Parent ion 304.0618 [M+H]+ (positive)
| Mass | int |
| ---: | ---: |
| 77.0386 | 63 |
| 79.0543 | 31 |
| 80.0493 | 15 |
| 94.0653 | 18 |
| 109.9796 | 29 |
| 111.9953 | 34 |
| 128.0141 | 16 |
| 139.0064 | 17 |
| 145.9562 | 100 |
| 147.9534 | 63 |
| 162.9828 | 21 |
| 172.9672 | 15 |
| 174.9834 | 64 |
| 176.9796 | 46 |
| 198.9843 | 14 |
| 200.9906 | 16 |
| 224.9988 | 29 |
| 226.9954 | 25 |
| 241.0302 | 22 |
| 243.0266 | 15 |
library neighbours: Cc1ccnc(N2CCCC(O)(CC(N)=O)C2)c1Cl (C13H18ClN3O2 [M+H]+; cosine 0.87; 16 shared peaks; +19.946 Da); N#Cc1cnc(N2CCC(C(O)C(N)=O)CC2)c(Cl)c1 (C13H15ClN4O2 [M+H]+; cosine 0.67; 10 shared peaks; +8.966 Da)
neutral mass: 303.0541
formula: C12H15Cl2N3O2
rdbe: 6
groups: amide; alcohol; pyridine; piperidine; aryl chloride
smiles: NC(=O)CC1(O)CCCN(c2ncc(Cl)cc2Cl)C1
instrument: Bruker timsTOF Pro 2
collision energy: 60 eV
ccs: 160.3
